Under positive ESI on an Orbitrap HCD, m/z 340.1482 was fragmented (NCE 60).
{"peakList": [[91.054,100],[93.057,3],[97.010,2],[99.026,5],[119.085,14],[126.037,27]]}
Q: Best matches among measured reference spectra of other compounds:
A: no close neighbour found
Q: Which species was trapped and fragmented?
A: [M+H]+
Q: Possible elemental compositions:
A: C13H20F3N3O4 (+1.0 ppm), C19H21N3OS (+1.2 ppm), C14H16F3N7 (-3.0 ppm), C14H21F4N3S (+5.0 ppm); 24 CHNOPSFCl formulas within 5 ppm
Q: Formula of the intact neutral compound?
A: C19H21N3OS
Q: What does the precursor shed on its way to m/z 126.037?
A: C13H14N2O
Q: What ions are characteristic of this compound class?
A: 91.054 = benzyl/tropylium
Q: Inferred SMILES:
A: CCC(C(=O)NCC(c1ccsc1)n1cccn1)c1ccccc1
